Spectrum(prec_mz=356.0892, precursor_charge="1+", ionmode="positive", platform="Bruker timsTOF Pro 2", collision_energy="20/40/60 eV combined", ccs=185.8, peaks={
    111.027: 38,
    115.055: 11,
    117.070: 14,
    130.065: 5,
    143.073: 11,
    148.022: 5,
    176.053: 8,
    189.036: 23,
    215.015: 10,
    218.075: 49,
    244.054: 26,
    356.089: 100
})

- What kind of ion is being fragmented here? [M+H]+
- Anyone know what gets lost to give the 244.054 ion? C6H8S
- Neutral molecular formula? C18H17N3OS2
- What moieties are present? amide, benzene ring, thiophene
- Deduced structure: s1cccc1C(C)C(=O)Nc1nnc(C2(c3ccccc3)CC2)s1
